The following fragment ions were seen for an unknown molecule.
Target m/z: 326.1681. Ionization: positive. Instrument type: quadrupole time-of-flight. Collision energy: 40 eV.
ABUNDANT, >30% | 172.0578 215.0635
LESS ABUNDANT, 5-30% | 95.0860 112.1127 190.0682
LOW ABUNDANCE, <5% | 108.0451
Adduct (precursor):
[M+H]+
What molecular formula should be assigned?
C16H21F2N3O2
Structure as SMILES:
O=C(NCc1cc(OCC(F)F)ccn1)N1CC2CCCC2C1
